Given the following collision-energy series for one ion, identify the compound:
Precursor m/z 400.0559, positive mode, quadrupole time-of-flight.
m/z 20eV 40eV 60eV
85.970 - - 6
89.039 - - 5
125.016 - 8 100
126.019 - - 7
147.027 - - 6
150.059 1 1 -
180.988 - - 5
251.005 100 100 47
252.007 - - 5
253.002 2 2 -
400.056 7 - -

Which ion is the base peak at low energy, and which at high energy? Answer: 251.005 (C11H8ClN2OS+) and 125.016 (C7H6Cl+), respectively.
Q: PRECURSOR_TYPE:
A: [M+H]+
Q: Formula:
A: C16H18ClN3O3S2
Q: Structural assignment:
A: CC1CN(C(=O)Nc2ncc(Cc3ccccc3Cl)s2)CCS1(=O)=O
Q: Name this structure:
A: N-{5-[(2-chlorophenyl)methyl]-1,3-thiazol-2-yl}-2-methyl-1,1-dioxo-1lambda6-thiomorpholine-4-carboxamide
